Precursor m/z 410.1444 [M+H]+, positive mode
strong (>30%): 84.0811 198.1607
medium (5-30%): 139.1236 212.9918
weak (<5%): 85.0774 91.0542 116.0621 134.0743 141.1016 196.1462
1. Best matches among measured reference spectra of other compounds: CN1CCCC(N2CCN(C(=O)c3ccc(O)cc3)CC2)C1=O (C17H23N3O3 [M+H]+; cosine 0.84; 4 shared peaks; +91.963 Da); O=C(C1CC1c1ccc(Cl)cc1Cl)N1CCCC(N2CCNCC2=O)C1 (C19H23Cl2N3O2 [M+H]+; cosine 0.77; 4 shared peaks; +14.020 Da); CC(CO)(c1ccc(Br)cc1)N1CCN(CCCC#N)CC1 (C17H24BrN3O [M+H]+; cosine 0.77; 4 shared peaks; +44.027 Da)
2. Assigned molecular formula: C19H28BrN3O2
3. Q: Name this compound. 3-{4-[2-(4-bromophenyl)-1-hydroxypropan-2-yl]piperazin-1-yl}-1-methylpiperidin-2-one
4. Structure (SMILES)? CN1CCCC(N2CCN(C(C)(CO)c3ccc(Br)cc3)CC2)C1=O
5. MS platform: Bruker timsTOF Pro 2
6. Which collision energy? 40 eV
7. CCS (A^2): 188.5
